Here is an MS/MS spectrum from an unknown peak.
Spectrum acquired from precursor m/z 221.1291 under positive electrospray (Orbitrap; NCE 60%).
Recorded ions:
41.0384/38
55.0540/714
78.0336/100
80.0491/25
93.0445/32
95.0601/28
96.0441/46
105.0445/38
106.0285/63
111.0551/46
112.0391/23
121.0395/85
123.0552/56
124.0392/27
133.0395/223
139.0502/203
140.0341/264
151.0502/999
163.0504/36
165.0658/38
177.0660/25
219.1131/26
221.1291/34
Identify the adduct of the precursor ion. [M+H]+
Deduce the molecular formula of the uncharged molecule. C12H16N2O2
Molecular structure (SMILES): O=C(O)c1ccc(N2CCCCCC2)nc1
Any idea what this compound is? 6-(azepan-1-yl)pyridine-3-carboxylic acid
